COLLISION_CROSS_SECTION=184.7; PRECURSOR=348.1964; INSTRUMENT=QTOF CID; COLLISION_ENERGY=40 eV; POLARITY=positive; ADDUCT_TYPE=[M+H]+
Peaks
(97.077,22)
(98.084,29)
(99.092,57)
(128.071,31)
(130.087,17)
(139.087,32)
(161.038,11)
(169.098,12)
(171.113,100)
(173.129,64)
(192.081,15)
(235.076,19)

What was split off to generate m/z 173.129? C7H13NO2S
Give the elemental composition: C15H29N3O4S
Sum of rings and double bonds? 3
Give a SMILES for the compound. COC(=O)CCN1CCN(S(=O)(=O)N(C)C2CCCCC2)CC1
